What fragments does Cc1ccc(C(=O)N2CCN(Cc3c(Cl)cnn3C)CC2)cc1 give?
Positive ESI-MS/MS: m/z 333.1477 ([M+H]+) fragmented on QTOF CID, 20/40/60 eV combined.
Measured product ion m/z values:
333.148 <12> 203.118 <5> 129.022 <78> 119.050 <100> 91.054 <46>
Collision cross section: 183.2
